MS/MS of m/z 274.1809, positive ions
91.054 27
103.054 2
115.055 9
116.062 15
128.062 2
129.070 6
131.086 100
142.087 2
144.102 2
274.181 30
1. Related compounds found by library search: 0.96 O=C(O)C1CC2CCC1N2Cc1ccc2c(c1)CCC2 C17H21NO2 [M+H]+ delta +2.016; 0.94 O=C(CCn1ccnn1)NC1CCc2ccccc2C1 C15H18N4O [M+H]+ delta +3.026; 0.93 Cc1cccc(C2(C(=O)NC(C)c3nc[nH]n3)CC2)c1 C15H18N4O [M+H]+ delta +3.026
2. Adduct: [M+H]+
3. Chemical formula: C17H23NO2
4. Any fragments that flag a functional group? 91.054 = benzyl/tropylium
5. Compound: 1-[(2,3-dihydro-1H-inden-5-yl)methyl]-4-methylpiperidine-4-carboxylic acid
6. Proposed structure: CC1(C(=O)O)CCN(Cc2ccc3c(c2)CCC3)CC1
7. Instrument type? Bruker timsTOF Pro 2
8. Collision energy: stepped 20/40/60 eV
9. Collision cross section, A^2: 170.4
